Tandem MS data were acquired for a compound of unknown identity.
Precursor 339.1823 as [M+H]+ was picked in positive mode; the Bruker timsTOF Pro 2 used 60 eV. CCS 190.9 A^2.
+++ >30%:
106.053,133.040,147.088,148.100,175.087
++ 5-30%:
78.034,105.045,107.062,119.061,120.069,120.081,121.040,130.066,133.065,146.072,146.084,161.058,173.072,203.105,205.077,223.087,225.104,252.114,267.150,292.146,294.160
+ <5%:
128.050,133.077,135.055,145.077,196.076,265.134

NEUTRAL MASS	338.1743
PRECURSOR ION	C19H23N4O2+
FRAGMENTS	294.160 C18H20N3O+, 292.146 C18H18N3O+, 252.114 C15H14N3O+, 175.087 C10H11N2O+, 148.100 C9H12N2+, 146.084 C9H10N2+, 133.040 C7H5N2O+, 106.053 C6H6N2+
NEUTRAL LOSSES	CH3NO (formamide (or NH3 + CO)) to 294.160
DIAGNOSTIC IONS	120.081 = phenylalanine immonium
FORMULA	C19H22N4O2
RDBE	11
GROUPS	amide, benzene ring, pyridine, pyrrolidine
SMILES	c1nc(N2CCCC2)ccc1C(=O)NC(Cc1ccccc1)C(N)=O
NAME	3-phenyl-2-{[6-(pyrrolidin-1-yl)pyridin-3-yl]formamido}propanamide
